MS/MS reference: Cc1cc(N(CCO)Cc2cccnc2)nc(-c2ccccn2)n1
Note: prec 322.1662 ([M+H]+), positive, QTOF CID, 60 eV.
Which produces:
# mass/charge;Abundance;Ion
78.034;8;C5H4N+
92.050;83;C6H6N+
95.061;3;C5H7N2+
105.045;83;C6H5N2+
117.058;3;C8H7N+
129.046;25;
131.061;4;C8H7N2+
145.076;4;
158.072;9;C9H8N3+
170.072;100;C10H8N3+
172.087;14;C10H10N3+
185.095;2;
199.099;97;C11H11N4+
211.099;15;C12H11N4+
213.114;5;C12H13N4+
231.124;3;C12H15N4O+
